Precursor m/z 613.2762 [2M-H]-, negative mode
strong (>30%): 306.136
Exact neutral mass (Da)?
307.1420
Which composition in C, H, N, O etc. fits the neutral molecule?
C16H21NO5
Instrument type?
Bruker timsTOF Pro 2
Collision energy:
20 eV
Collision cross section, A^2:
244.0
